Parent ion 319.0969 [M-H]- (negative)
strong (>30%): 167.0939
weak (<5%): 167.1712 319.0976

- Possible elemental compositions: C7H19Cl2FN8O (-0.4 ppm), C15H17ClN4O2 (+0.5 ppm), C10H20ClF3N4S (-2.4 ppm), C11H21N4O3PS (-9.4 ppm); 72 CHNOPSFCl formulas within 10 ppm
- Give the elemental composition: C15H17ClN4O2
- Output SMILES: Cc1n[nH]c(C2CN(C(=O)Cc3ccccc3Cl)CCO2)n1
- MS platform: Bruker timsTOF Pro 2
- Collision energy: 20 eV
- Collision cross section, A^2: 173.8
